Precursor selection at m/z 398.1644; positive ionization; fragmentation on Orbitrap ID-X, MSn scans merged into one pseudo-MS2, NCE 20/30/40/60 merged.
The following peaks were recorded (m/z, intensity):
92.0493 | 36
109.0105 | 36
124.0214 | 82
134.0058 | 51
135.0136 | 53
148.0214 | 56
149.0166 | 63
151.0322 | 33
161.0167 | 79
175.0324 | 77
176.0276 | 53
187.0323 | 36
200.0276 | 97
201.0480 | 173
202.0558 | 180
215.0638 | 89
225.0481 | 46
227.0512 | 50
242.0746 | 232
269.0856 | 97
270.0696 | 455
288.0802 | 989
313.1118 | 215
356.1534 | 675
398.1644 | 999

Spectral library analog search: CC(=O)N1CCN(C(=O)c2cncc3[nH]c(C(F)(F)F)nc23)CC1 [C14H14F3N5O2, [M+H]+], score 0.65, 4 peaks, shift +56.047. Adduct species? [M+H]+. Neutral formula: C20H23N5O2S. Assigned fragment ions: 356.1534 C18H22N5OS+; 313.1118 C16H17N4OS+; 270.0696 C14H12N3OS+; 269.0856 C14H13N4S+; 242.0746 C13H12N3S+; 200.0276 C10H6N3S+; 135.0136 C7H5NS+; 134.0058 C7H4NS+. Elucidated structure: CC(=O)N1CCN(C(=O)c2cc(C(C)C)n(-c3nc4ccccc4s3)n2)CC1.
